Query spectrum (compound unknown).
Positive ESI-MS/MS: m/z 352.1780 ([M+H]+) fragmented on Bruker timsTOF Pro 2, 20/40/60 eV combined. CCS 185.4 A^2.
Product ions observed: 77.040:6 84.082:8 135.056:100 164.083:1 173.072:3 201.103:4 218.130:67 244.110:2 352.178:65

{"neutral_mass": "351.1695", "fragments": "218.130 C12H16N3O+; 201.103 C12H13N2O+; 173.072 C10H9N2O+; 135.056 C7H7N2O+; 84.082 C5H10N+; 77.040 C6H5+", "diagnostic_ions": "84.082 = tetrahydropyridinium (piperidine type), 77.040 = phenyl", "formula": "C19H21N5O2", "groups": "amide, benzene ring, piperidine, imidazole, pyrazole", "smiles": "O=C(c1n[nH]c2c1CCC2)N1CCC(n2c(=O)[nH]c3ccccc32)CC1"}
